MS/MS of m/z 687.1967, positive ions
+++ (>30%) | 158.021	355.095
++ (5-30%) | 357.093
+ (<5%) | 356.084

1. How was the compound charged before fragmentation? [2M+Na]+
2. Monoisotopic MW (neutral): 332.1040
3. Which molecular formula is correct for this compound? C16H17ClN4O2
4. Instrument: Bruker timsTOF Pro 2
5. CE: 60 eV
6. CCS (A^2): 257.3
